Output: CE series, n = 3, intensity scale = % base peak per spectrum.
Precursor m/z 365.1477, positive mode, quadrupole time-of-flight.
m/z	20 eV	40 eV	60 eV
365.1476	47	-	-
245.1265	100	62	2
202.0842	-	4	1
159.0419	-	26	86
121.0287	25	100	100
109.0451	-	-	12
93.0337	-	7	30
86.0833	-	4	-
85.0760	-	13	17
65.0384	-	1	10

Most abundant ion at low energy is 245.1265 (C12H16F3N2+); at high energy it is 121.0287 (C7H5O2+).
adduct	[M+H]+
fragments	245.1265 C12H16F3N2+; 159.0419 C8H6F3+; 121.0287 C7H5O2+; 109.0451 C7H6F+; 93.0337 C6H5O+; 85.0760 C4H9N2+
formula	C19H19F3N2O2
smiles	O=C(c1ccccc1O)N1CCN(Cc2ccc(C(F)(F)F)cc2)CC1
name	2-(4-{[4-(trifluoromethyl)phenyl]methyl}piperazine-1-carbonyl)phenol
